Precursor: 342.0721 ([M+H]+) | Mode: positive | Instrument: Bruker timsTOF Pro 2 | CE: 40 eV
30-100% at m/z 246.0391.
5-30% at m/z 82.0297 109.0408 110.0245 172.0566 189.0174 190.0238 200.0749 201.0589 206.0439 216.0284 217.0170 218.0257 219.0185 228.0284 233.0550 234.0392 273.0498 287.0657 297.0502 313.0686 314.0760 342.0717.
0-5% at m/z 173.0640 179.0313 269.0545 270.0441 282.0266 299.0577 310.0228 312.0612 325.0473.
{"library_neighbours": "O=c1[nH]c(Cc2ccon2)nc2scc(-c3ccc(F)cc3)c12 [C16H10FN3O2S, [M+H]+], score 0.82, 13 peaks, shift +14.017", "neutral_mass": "341.0634", "candidate_formulas": "C11H18Cl2FN5S (+1.2 ppm), C12H15F3NO5P (+2.4 ppm), C17H12FN3O2S (+4.1 ppm), C16H20ClNOS2 (-7.8 ppm); 98 CHNOPSFCl formulas within 10 ppm", "formula": "C17H12FN3O2S", "fragments": "314.0760 C16H13FN3OS+; 273.0498 C14H10FN2OS+; 233.0550 C12H10FN2S+", "smiles": "c1(-c2ccc(F)cc2)c(C)sc2nc(Cc3ccon3)[nH]c(=O)c12"}
